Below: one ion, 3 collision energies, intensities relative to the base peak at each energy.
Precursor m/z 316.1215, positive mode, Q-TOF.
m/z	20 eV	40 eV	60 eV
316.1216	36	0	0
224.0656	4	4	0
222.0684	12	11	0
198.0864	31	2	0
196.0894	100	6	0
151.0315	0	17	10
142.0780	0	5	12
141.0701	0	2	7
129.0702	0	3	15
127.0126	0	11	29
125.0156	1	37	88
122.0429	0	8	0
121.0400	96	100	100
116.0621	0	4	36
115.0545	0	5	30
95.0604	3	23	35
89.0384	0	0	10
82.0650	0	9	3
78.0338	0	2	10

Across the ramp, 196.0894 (C11H15ClN+) is the base peak at the low end and 121.0400 (C6H5N2O+) at the high end.
1. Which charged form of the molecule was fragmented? [M+H]+
2. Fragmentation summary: 222.0684 C12H13ClNO+, 196.0894 C11H15ClN+, 151.0315 C9H8Cl+, 142.0780 C11H10+, 129.0702 C10H9+, 125.0156 C7H6Cl+, 121.0400 C6H5N2O+, 116.0621 C9H8+
3. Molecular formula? C17H18ClN3O
4. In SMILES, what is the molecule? O=C(Nc1ccncc1)N1CCCCC1c1ccc(Cl)cc1
